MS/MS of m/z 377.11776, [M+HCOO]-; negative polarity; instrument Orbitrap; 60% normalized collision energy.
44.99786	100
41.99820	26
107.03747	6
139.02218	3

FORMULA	C17H20N2O3S
FRAGMENTS	139.02218 C7H7OS-; 107.03747 C6H5NO-; 41.99820 CNO-
DIAGNOSTIC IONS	41.99820 = cyanate
SMILES	c1(CCNC(=O)Nc2ccc(OCC)cc2)ccc(C(C)=O)s1
